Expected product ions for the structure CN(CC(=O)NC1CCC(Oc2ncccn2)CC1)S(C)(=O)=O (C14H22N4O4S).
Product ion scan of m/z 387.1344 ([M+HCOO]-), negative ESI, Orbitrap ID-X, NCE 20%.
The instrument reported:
[(44.9978,1.00) / (95.0247,0.67) (C4H3N2O-) / (341.1288,0.19) (C14H21N4O4S-) / (78.9855,0.05) (CH3O2S-)]
